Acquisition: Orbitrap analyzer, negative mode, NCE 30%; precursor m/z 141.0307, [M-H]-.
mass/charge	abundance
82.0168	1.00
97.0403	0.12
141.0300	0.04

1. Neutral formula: C5H6N2O3
2. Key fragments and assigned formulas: 97.0403 C4H5N2O-, 82.0168 C3H2N2O-
3. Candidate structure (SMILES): Cn1[nH]cc(C(=O)O)c1=O
